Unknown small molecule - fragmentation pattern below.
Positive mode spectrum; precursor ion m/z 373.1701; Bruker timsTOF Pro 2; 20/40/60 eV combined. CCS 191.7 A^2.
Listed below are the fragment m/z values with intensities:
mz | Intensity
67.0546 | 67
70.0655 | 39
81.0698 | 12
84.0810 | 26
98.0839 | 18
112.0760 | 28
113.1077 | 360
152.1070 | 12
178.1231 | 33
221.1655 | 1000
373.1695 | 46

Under [M+H]+, neutral M equals 373.1701 - 1.0073 = 372.1628 Da.
Taking C19H24N4O2S from the 83 candidates at 10 ppm (+2.2 ppm error, RDBE 10).
Fragment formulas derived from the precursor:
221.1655 C13H21N2O+, loss of C6H4N2OS
178.1231 C11H16NO+, loss of C8H9N3OS
113.1077 C6H13N2+, loss of C13H12N2O2S
70.0655 C4H8N+, loss of C15H17N3O2S
67.0546 C5H7+, loss of C14H18N4O2S
Best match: CC(c1nc(-c2cccs2)no1)N1CCN(C(=O)CC2C=CCC2)CC1 [C19H24N4O2S]
